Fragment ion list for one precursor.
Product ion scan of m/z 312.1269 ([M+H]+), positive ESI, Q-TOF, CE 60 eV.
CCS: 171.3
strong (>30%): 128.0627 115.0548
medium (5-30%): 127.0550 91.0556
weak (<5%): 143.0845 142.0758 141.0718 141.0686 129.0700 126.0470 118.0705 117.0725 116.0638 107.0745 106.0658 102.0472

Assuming [M+H]+, subtracting the adduct gives 312.1269 - 1.0073 = 311.1196 Da for the neutral.
Taking C15H21NO4S from the 35 candidates at 10 ppm (+1.6 ppm error, RDBE 6).
My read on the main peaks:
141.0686 C11H9+, loss of C4H13NO4S
128.0627 C10H8+, loss of C5H14NO4S
127.0550 C10H7+, loss of C5H15NO4S
115.0548 C9H7+, loss of C6H15NO4S
102.0472 C8H6+, loss of C7H16NO4S
Note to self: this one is CCS(=O)(=O)CC(=O)NCC1CCOC1c1ccccc1, C15H21NO4S.
